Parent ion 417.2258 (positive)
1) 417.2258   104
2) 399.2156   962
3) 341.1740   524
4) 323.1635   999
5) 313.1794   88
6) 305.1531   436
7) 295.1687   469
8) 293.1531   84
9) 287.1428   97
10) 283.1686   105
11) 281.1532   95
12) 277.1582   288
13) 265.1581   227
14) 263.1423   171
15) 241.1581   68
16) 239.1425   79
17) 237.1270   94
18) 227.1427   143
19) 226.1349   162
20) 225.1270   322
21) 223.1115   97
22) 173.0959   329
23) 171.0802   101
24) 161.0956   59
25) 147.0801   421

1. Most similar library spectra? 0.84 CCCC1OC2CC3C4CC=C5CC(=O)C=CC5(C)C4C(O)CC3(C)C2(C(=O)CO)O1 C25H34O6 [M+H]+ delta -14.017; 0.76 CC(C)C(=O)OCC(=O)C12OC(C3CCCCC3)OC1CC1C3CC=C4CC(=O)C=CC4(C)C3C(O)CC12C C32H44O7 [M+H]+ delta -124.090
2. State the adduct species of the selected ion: [M+H]+
3. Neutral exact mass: 416.2199
4. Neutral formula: C24H32O6
5. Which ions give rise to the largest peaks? 399.2156 C24H31O5+, 341.1740 C21H25O4+, 323.1635 C21H23O3+
6. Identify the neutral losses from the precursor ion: H2O (water) to 399.2156
7. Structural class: Lipids and lipid-like molecules > Steroids and steroid derivatives > Hydroxysteroids
8. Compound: Desonide
9. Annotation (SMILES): CC1(C)OC2CC3C4CCC5=CC(=O)C=CC5(C)C4C(O)CC3(C)C2(C(=O)CO)O1
10. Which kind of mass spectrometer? Orbitrap ID-X
11. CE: 15% (normalized)
